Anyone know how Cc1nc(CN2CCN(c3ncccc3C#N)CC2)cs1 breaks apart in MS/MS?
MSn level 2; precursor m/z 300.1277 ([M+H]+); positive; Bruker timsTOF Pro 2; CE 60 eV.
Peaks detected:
70.9961 100
112.0222 86
146.0720 24
103.0300 14
120.0563 7
172.0880 6
119.0605 6
105.0454 6
